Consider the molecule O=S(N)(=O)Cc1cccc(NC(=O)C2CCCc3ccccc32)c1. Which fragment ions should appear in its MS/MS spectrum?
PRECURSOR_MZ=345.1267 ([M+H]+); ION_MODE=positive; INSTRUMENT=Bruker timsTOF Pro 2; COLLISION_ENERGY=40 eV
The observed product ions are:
91.0548[22.5] (C7H7+);106.0657[18.0] (C7H8N+);108.0812[32.4] (C7H10N+);128.0619[9.3] (C10H8+);129.0703[100.0] (C10H9+)
131.0858[40.1] (C10H11+);134.0603[13.6] (C8H8NO+);157.0650[40.8] (C11H9O+);182.0603[9.3];193.0999[13.5]
219.1168[15.1];221.1271[18.1];222.0918[11.0] (C15H12NO+);236.1075[23.8] (C16H14NO+);236.1435[32.3] (C17H18N+)
264.1392[16.0] (C18H18NO+)
Ion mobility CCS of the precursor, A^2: 181.3
